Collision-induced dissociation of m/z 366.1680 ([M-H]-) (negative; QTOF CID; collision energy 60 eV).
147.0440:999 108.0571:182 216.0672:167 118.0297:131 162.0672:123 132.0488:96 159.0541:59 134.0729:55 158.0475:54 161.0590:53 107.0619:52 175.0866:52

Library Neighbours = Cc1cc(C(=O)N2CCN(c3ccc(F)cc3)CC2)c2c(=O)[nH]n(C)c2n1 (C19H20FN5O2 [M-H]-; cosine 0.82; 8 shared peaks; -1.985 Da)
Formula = C18H21N7O2
Fragments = 162.0672 C8H8N3O-, 134.0729 C7H8N3-, 108.0571 C5H6N3-, 107.0619 C6H7N2-
Rdbe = 12
Groups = amide; pyridine; piperazine; pyrazole; pyrimidine
Smiles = Cc1cc(C(=O)N2CCN(c3ccnc(C)n3)CC2)c2c(=O)[nH]n(C)c2n1
